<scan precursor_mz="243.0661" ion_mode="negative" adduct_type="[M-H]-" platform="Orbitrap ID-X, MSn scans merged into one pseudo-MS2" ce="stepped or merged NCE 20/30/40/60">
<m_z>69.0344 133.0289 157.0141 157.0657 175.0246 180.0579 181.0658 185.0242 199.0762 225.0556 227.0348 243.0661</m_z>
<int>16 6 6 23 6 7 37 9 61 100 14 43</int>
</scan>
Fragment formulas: 225.0556 C14H9O3-, 199.0762 C13H11O2-, 181.0658 C13H9O-
Give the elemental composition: C14H12O4
Which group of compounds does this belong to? Phenylpropanoids and polyketides > Stilbenes
Which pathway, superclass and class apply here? Shikimates and Phenylpropanoids > Stilbenoids > Monomeric stilbenes
Compound: Gnetol
Which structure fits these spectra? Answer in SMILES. Oc1cc(O)cc(C=Cc2c(O)cccc2O)c1
